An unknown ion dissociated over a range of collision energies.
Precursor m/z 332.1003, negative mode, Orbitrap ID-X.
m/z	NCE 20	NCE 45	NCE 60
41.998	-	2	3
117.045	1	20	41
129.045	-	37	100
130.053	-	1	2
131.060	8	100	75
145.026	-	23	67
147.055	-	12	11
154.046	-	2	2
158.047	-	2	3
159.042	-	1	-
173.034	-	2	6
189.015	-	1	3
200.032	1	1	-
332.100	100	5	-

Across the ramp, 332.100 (C17H13F3N3O-) is the base peak at the low end and 129.045 (C8H5N2-) at the high end.
Give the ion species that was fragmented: [M-H]-
What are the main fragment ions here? 145.026 C7H4F3-; 131.060 C8H7N2-; 129.045 C8H5N2-; 117.045 C7H5N2-
What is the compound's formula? C17H14F3N3O
What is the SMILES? O=C(Cc1c[nH]c2ncccc12)NCc1ccc(C(F)(F)F)cc1
Assigned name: 2-{1H-PYRROLO[2,3-B]PYRIDIN-3-YL}-N-{[4-(TRIFLUOROMETHYL)PHENYL]METHYL}ACETAMIDE
